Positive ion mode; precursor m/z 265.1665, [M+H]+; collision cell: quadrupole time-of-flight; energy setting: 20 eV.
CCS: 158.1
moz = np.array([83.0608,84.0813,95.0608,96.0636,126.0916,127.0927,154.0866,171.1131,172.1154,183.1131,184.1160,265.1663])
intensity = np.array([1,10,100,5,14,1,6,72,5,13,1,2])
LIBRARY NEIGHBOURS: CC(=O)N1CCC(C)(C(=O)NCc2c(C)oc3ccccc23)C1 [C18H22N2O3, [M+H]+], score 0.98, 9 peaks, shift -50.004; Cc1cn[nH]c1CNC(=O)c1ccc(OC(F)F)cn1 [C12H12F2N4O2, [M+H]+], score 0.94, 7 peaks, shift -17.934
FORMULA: C13H20N4O2
SMILES: CC(=O)N1CCC(C)(C(=O)NCc2c[nH]nc2C)C1
NAME: 1-acetyl-3-methyl-N-[(3-methyl-1H-pyrazol-4-yl)methyl]pyrrolidine-3-carboxamide
